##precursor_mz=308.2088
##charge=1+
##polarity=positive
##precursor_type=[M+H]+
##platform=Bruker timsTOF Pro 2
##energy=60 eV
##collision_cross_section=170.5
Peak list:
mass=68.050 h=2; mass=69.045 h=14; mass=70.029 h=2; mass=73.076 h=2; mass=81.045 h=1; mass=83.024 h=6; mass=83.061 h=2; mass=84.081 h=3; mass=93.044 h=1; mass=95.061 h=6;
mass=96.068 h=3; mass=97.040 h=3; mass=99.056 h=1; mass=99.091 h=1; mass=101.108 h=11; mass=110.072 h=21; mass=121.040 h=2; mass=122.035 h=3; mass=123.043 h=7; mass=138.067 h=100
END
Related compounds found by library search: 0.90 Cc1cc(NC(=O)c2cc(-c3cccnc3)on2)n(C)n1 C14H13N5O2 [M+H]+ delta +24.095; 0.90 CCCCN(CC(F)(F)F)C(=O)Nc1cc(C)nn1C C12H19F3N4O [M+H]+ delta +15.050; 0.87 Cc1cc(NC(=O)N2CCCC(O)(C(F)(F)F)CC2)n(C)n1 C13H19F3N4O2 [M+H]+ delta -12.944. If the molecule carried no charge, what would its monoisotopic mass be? 307.2008. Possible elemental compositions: C12H26FN5O3 (-1.4 ppm), C15H25N5O2 (+2.3 ppm), C14H30ClN3O2 (-3.7 ppm); 9 CHNOPSFCl formulas within 10 ppm. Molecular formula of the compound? C15H25N5O2. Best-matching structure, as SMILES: CCCC(=O)N1CCCN(C(=O)Nc2cc(C)nn2C)CC1.
